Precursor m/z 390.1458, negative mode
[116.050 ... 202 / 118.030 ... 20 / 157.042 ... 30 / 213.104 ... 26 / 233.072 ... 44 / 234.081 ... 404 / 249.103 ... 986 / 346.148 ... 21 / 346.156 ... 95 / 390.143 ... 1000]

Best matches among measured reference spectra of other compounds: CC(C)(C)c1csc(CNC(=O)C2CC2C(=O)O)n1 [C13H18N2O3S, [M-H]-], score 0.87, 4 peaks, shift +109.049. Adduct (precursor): [M-H]-. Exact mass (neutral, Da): 391.1532. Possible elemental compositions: C22H21N3O4 (-0.3 ppm), C20H26FN3S2 (-5.5 ppm), C14H28ClF2N3O3S (+5.8 ppm), C13H24F3N3O7 (-9.1 ppm); 108 CHNOPSFCl formulas within 10 ppm. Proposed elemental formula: C22H21N3O4. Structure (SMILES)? COc1ccc(-c2nn(-c3ccccc3)cc2C(=O)N2CCC(C(=O)O)C2)cc1. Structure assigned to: 1-[3-(4-methoxyphenyl)-1-phenyl-1H-pyrazole-4-carbonyl]pyrrolidine-3-carboxylic acid. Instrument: Bruker timsTOF Pro 2. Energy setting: stepped 20/40/60 eV. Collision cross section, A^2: 211.2.
